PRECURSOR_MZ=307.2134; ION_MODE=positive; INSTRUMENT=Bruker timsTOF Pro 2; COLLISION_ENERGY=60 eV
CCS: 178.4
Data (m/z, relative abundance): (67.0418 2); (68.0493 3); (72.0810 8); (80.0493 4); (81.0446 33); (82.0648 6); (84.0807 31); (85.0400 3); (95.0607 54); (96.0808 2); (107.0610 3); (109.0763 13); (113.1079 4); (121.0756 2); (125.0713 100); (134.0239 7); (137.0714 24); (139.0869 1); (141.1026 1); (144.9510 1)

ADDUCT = [M+H]+
FORMULA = C16H26N4O2
SMILES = CC(C)N1C(=O)CN(Cc2cnc3n2CCOC3)CC1(C)C
